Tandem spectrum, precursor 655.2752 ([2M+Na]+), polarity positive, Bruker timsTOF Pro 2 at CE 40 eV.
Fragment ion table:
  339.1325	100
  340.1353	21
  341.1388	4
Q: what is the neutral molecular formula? C17H20N2O4. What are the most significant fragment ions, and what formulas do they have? 339.1325 C17H20N2NaO4+. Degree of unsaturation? 9.
